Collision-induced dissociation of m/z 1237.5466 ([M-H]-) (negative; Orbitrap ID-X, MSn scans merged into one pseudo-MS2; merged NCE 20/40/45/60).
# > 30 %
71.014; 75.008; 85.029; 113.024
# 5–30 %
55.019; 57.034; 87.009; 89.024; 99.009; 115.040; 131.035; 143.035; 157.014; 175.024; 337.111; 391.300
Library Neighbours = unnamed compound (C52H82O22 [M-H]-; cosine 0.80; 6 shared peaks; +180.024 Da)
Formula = C57H90O29
Diagnostic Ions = 175.024 = glucuronate minus water, 113.024 = hexuronic-acid or hexose ring fragment
Rdbe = 13
Class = Lipids and lipid-like molecules > Prenol lipids > Terpene glycosides
Smiles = CC1OC(OC2C(OC(=O)C34CCC(C)(C)CC3C3=CCC5C6(C)CC(O)C(OC7OC(C(=O)O)C(O)C(O)C7O)C(C)(CO)C6C(O)CC5(C)C3(C)CC4O)OC(CO)C2O)C(O)C(O)C1OC1OCC(O)C(OC2OCC(O)(CO)C2O)C1O
